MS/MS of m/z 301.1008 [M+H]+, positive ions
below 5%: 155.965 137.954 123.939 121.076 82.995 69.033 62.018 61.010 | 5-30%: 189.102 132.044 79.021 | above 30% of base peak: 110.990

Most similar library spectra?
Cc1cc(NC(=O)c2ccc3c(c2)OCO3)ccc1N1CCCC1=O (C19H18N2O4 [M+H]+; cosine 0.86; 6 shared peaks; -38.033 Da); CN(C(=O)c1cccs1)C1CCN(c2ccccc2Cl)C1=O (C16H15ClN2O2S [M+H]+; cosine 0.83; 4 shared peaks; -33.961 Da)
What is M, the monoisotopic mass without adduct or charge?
300.0932
Elemental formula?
C16H16N2O2S
Annotation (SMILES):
Cc1cc(NC(=O)c2ccsc2)ccc1N1CCCC1=O
Instrument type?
Orbitrap ID-X
CE:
NCE 60%
